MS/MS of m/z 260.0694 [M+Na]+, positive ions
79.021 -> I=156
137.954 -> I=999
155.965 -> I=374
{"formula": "C12H12FNO3", "instrument": "Orbitrap ID-X", "collision_energy": "30% (normalized)"}
